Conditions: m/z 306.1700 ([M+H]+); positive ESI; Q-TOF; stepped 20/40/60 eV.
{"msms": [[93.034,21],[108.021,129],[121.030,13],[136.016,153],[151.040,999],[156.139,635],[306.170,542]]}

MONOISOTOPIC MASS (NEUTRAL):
305.1627
Which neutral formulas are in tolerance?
C17H23NO4 (+0.1 ppm), C18H19N5 (-4.3 ppm), C10H20FN7O3 (+5.1 ppm), C15H22F3NO2 (+8.1 ppm); 17 CHNOPSFCl formulas within 10 ppm
Elemental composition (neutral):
C17H23NO4
Molecular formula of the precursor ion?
C17H24NO4+
Determine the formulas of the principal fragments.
156.139 C9H18NO+, 151.040 C8H7O3+, 108.021 C6H4O2+
Groups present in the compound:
amide; phenol; methoxy; benzene ring; piperidine
Deduced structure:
COc1cccc(O)c1C(=O)N1CCC(C2CCOC2)CC1
